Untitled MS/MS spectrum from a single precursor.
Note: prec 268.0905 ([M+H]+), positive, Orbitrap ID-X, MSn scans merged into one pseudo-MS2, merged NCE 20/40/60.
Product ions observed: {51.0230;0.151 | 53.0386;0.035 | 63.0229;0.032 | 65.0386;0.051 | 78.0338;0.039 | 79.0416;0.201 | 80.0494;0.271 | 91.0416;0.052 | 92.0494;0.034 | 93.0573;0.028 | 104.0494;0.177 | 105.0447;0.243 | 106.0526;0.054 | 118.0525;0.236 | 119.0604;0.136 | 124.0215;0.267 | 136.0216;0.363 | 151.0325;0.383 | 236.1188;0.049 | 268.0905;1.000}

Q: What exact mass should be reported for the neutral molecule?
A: 267.0830
Q: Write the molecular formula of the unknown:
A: C15H13N3S
Q: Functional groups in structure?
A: aniline nitrogen, benzene ring, pyridine, thiazole
Q: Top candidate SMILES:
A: Cc1cccc(Nc2nc(-c3ccncc3)cs2)c1
